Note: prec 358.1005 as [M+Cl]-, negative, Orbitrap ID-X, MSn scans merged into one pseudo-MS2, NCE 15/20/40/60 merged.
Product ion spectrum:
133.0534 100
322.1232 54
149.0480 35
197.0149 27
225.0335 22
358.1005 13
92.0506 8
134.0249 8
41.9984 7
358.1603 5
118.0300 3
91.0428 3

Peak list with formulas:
322.1232 C15H20N3O3S-; 225.0335 C9H9N2O3S-; 118.0300 C7H4NO-; 92.0506 C6H6N-; 41.9984 CNO-
m/z 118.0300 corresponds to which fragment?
C7H4NO-
Substructure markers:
41.9984 = cyanate
Elemental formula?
C15H21N3O3S
Structure, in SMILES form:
CC(=O)Nc1ccc(S(=O)(=O)N2CC(N3CCCC3)C2)cc1
